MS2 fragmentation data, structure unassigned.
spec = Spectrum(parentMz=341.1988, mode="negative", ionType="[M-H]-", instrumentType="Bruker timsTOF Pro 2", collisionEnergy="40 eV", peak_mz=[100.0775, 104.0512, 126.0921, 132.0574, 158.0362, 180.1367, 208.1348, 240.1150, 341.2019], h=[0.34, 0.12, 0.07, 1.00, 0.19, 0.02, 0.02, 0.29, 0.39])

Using [M-H]-, the arithmetic 341.1988 + 1.0073 gives 342.2061 Da for M.
Q: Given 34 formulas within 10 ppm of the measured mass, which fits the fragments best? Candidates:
C11H28ClFN8O +0.6 ppm, 100%
C19H26N4O2 +1.5 ppm, 100%
C17H31N2O3P -3.4 ppm, 99%
C18H31ClN2O2 -3.9 ppm, 99%
Fragment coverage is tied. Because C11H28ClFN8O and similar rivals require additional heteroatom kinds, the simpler C19H26N4O2 is chosen (+1.5 ppm; RDBE 9).
Identify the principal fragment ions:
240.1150 C14H14N3O-, loss of C5H11NO
158.0362 C8H4N3O-, loss of C11H21NO
132.0574 C7H6N3-, loss of C12H19NO2
104.0512 C7H6N-, loss of C12H19N3O2
100.0775 C5H10NO-, loss of C14H15N3O
Matched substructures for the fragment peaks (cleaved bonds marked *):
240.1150 *C1CCC(C(=O)Nc2ccc3c[nH]nc3c2)CC1
158.0362 *C(=O)Nc1ccc2c[nH]nc2c1
132.0574 *Nc1ccc2c[nH]nc2c1
100.0775 *NC(=O)C(C)(C)C
Top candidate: 4-(2,2-dimethylpropanamido)-N-(2H-indazol-6-yl)cyclohexane-1-carboxamide, C19H26N4O2, SMILES N(C(=O)C1CCC(NC(=O)C(C)(C)C)CC1)c1ccc2c[nH]nc2c1
